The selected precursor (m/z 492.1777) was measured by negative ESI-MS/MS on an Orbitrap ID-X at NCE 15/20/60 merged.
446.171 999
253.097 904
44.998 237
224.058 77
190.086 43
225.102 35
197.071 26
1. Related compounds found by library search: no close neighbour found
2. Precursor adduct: [M+HCOO]-
3. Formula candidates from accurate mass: C25H25N3O5 (+0.2 ppm), C18H25N9O3S (-1.4 ppm), C13H25F4N9O2S (+1.5 ppm), C17H30Cl2F3N5O (+3.5 ppm); 88 CHNOPSFCl formulas within 5 ppm
4. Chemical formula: C25H25N3O5
5. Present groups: lactam, methoxy, urea, benzene ring
6. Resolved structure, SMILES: CCN1C(=O)c2cc(NC(=O)NCc3ccc(OC)c(OC)c3)ccc2Oc2ccccc21
